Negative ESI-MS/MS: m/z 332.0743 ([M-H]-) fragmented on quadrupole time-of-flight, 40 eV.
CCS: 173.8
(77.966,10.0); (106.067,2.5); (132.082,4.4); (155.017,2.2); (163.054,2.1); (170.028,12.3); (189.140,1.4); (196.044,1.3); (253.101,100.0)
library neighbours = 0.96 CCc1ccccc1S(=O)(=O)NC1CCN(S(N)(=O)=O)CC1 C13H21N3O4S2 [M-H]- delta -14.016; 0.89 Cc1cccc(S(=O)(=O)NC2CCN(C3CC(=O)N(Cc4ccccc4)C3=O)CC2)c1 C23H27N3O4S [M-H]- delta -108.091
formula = C12H19N3O4S2
smiles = Cc1ccc(S(=O)(=O)NC2CCN(S(N)(=O)=O)CC2)cc1
name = 4-(4-methylbenzenesulfonamido)piperidine-1-sulfonamide
